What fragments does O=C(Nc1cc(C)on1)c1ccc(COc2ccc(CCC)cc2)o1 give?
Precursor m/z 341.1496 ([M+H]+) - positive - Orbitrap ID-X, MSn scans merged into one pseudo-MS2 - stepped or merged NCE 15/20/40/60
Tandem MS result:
faint (<5%):
341.151 [C19H21N2O4+]; 163.050 [C8H7N2O2+]; 96.044 [C5H6NO+]; 95.049 [C6H7O+]; 81.033 [C5H5O+]; 50.015 [C4H2+]
moderate (5-30%):
206.068 [C10H10N2O3+]; 108.020 [C6H4O2+]; 80.025 [C5H4O+]; 79.018 [C5H3O+]; 65.038 [C5H5+]; 52.031 [C4H4+]; 43.018
intense (>30%):
205.061 [C10H9N2O3+]; 162.055; 120.044; 51.023 [C4H3+]
